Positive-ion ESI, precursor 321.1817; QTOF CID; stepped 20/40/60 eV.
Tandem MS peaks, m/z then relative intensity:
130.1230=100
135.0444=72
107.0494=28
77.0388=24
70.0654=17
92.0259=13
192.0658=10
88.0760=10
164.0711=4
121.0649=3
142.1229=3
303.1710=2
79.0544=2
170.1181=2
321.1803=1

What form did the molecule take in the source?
[M+H]+
Product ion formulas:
135.0444 C8H7O2+, 130.1230 C7H16NO+, 107.0494 C7H7O+, 77.0388 C6H5+, 70.0654 C4H8N+
Anyone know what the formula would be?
C17H24N2O4
Functional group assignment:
amide; methoxy; benzene ring; pyrrolidine
Structure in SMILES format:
COc1cccc(C(=O)NCC(=O)N2CCC(OC(C)C)C2)c1
